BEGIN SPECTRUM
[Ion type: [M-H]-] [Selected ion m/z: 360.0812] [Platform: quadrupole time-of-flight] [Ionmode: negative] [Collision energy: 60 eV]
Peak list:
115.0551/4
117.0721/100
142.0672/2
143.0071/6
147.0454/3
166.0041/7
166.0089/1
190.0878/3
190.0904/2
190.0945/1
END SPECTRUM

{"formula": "C19H17ClFNO3", "groups": "carboxylic acid, amide, benzene ring, pyrrolidine, aryl fluoride, aryl chloride", "smiles": "C1(c2ccccc2)CN(C(=O)Cc2c(F)cccc2Cl)CC1C(=O)O"}
